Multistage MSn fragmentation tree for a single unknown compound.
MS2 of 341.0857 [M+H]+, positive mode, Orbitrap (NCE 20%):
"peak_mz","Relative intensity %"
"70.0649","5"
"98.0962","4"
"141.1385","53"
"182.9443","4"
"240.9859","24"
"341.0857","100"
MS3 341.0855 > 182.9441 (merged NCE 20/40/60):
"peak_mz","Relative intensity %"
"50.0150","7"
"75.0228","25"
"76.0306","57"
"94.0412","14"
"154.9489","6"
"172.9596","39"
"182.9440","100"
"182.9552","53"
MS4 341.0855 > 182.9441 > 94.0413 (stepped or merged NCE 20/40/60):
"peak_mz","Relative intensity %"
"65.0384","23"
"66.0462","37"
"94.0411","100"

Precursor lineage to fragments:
C15H22BrN2O2+ -(C8H18N2O)-> C7H4BrO+
FORMULA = C15H21BrN2O2
SMILES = CC(CN1CCN(C)CC1)OC(=O)c1cccc(Br)c1
